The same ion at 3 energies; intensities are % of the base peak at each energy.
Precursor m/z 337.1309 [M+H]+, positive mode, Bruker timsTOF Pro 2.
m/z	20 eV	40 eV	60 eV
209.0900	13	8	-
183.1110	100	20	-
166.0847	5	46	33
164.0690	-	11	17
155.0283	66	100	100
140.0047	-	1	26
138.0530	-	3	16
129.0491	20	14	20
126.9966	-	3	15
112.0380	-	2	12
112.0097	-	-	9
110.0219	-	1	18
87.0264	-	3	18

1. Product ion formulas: 209.0900 C8H12F3N2O+, 183.1110 C7H14F3N2+, 166.0847 C7H11F3N+, 164.0690 C7H9F3N+, 138.0530 C5H7F3N+, 126.9966 C4H3N2OS+, 112.0380 C3H5F3N+, 110.0219 C3H3F3N+
2. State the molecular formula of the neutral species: C13H19F3N4OS
3. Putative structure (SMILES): C1CC(CNC(=O)Nc2ncc(CC)s2)CN1CC(F)(F)F
